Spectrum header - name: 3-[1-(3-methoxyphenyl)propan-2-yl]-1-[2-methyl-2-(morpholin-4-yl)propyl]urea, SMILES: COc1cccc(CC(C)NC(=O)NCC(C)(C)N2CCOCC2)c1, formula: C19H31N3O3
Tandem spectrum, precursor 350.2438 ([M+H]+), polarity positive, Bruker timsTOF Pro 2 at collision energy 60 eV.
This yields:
strong (>30%): 121.066 [C8H9O+]
medium (5-30%): 88.077 [C4H10NO+] 91.055 [C7H7+]
weak (<5%): 72.082 [C4H10N+] 77.040 [C6H5+] 149.097 [C10H13O+]
